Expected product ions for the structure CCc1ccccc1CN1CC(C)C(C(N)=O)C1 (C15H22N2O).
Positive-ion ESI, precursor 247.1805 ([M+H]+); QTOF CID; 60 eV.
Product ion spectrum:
91.055 100
77.040 36
117.071 33
103.055 30
104.063 29
115.055 26
119.087 14
78.047 11
CCS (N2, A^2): 158.4
